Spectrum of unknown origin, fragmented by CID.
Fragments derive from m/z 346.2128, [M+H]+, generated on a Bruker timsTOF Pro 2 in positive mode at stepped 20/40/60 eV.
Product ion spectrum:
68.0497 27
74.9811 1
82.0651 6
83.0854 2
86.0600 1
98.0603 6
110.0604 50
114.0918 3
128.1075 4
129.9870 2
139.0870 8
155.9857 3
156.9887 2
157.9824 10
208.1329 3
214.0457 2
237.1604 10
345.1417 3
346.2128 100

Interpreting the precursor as [M+H]+ gives M = 346.2128 - 1.0073, i.e. 345.2055 Da.
With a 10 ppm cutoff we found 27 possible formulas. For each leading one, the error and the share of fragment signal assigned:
C19H27N3O3 +0.8 ppm, 80%
C14H28ClN7O +3.3 ppm, 83%
C13H28N7O2P +3.8 ppm, 83%
C12H24FN9O2 +5.3 ppm, 83%
Parsimony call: C19H27N3O3 (+0.8 ppm, RDBE 8) beats C14H28ClN7O, which covers the fragments equally but needs more heteroatom kinds.
Reading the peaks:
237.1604 C13H21N2O2+, loss of C6H7NO
139.0870 C7H11N2O+, loss of C12H17NO2
128.1075 C7H14NO+, loss of C12H14N2O2
110.0604 C6H8NO+, loss of C13H20N2O2
98.0603 C5H8NO+, loss of C14H20N2O2
82.0651 C5H8N+, loss of C14H20N2O3
68.0497 C4H6N+, loss of C15H22N2O3
Substructures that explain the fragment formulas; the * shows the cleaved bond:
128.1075 *N(*)C(=O)CC1CCCC1
Identified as 2-cyclopentyl-N,N-bis[(3,5-dimethyl-1,2-oxazol-4-yl)methyl]acetamide (C19H27N3O3); SMILES: Cc1noc(C)c1CN(Cc1c(C)noc1C)C(=O)CC1CCCC1
